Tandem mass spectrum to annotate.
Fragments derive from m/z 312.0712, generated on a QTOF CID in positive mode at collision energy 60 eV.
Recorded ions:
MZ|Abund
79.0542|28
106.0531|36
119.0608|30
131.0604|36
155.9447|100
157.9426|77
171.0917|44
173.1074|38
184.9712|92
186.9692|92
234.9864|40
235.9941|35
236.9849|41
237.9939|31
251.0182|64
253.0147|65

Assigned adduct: [M+H]+. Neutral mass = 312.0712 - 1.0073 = 311.0639 Da.
Allowing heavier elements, C13H18BrN3O fits at +1.9 ppm (RDBE 6).
Fragment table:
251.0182 C11H12BrN2+, loss of C2H7NO
235.9941 C10H9BrN2+, loss of C3H10NO
234.9864 C10H8BrN2+, loss of C3H11NO
184.9712 C6H6BrN2+, loss of C7H13NO
173.1074 C11H13N2+, loss of C2H6BrNO
171.0917 C11H11N2+, loss of C2H8BrNO
155.9447 C5H3BrN+, loss of C8H16N2O
131.0604 C8H7N2+, loss of C5H12BrNO
106.0531 C6H6N2+, loss of C7H13BrNO
With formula C13H18BrN3O, the structure that explains the spectrum is NC(=O)CCC1CCCN(c2cncc(Br)c2)C1.
